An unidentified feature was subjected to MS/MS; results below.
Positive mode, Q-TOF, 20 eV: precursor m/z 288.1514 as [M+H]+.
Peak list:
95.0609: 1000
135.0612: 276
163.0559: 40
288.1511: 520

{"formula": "C16H18FN3O", "smiles": "c1cn(C)c(CN(C)C(=O)C2(c3ccc(F)cc3)CC2)n1"}
